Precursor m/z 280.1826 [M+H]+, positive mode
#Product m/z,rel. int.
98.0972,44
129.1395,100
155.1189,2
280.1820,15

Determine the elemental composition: C15H22FN3O. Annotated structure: CN1CCC(N(C)C(=O)NCc2ccccc2F)CC1. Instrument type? Bruker timsTOF Pro 2. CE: 20 eV. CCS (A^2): 165.3.
